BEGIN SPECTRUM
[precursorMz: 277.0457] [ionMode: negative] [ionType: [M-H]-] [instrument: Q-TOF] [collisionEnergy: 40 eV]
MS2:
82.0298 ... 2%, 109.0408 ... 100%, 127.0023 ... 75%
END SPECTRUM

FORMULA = C13H11FN2O2S
PRECURSOR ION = C13H10FN2O2S-
SMILES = O=C(CSc1ccc(F)cc1)Nc1ncccc1O
NAME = 2-[(4-fluorophenyl)sulfanyl]-N-(3-hydroxypyridin-2-yl)acetamide
